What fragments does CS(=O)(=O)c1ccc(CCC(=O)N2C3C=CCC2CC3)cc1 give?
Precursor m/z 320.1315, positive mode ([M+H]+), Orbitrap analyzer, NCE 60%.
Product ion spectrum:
major (over 30%):
91.054 [C7H7+] 93.070 [C7H9+] 95.049 [C6H7O+]
moderate (5 to 30%):
67.054 [C5H7+] 77.038 [C6H5+] 82.065 [C5H8N+] 104.062 [C8H8+] 110.096 [C7H12N+] 121.065 [C8H9O+] 133.065 [C9H9O+] 183.047 [C9H11O2S+]
